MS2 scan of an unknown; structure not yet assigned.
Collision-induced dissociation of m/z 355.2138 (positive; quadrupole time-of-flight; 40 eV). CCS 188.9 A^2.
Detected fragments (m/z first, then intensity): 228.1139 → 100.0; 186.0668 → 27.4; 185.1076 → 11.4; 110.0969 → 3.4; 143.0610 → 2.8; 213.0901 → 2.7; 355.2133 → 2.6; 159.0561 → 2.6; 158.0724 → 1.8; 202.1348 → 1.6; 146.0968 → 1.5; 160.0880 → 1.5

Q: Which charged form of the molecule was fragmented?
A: [M+H]+
Q: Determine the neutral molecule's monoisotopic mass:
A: 354.2056
Q: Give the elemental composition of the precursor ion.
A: C20H27N4O2+
Q: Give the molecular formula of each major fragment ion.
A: 228.1139 C13H14N3O+, 186.0668 C10H8N3O+, 185.1076 C12H13N2+, 110.0969 C7H12N+
Q: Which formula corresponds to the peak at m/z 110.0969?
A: C7H12N+
Q: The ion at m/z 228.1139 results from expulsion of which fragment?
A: C7H13NO
Q: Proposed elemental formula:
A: C20H26N4O2
Q: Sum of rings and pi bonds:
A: 10
Q: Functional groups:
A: urea; benzene ring; pyrazole
Q: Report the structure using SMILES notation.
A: n1cc(NC(=O)NC23CC2COC3(C)C)c(C(C)C)n1-c1ccccc1
